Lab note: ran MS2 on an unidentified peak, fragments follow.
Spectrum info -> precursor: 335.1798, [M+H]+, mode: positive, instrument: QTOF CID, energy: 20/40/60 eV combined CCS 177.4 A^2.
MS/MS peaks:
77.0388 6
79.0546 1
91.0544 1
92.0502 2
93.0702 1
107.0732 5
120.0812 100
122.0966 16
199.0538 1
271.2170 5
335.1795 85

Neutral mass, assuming [M+H]+: 335.1798 - 1.0073 = 334.1725 Da.
38 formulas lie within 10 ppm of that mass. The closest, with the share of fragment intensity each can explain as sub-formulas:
C16H20F2N6 +2.3 ppm, 95%
C18H26N2O2S +3.1 ppm, 99%
C10H22N8O5 +3.6 ppm, 95%
C13H27ClN6S +5.6 ppm, 95%
For C18H26N2O2S, m/z 271.2170 corresponds to C18H27N2+; C16H20F2N6 offers no such fragment.
Most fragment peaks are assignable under C18H26N2O2S, so it is kept (+3.1 ppm, RDBE 7).
Fragment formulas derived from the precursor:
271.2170 C18H27N2+, loss of sulfur dioxide (O2S)
122.0966 C8H12N+, loss of C10H15NO2S
120.0812 C8H10N+, loss of C10H17NO2S
107.0732 C7H9N+, loss of C11H18NO2S
77.0388 C6H5+, loss of C12H22N2O2S
Portions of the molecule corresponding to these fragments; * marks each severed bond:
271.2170 *CC12CCC(CC1N(*)Cc1ccc(C)nc1C)C2(C)C
122.0966 *Cc1ccc(C)nc1C
120.0812 *Cc1ccc(C)nc1C
107.0732 *c1ccc(C)nc1C
Taken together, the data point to CC1(C)C2CCC13CS(=O)(=O)N(Cc1ccc(C)nc1C)C3C2 (C18H26N2O2S).
